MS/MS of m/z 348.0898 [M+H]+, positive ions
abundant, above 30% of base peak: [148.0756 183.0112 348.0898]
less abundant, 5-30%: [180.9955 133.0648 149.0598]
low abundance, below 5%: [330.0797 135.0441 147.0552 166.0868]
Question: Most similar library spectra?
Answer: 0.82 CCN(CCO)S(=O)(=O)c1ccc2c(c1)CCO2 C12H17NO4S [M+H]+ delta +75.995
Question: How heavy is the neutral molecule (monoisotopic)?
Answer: 347.0827
Question: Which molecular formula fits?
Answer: C17H17NO5S
Question: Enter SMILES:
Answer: O=C(O)c1cccc(CCNS(=O)(=O)c2ccc3c(c2)CCO3)c1
Question: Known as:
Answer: 3-[2-(2,3-dihydro-1-benzofuran-5-sulfonamido)ethyl]benzoic acid
Question: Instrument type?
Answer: Orbitrap ID-X
Question: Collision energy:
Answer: 20% (normalized)
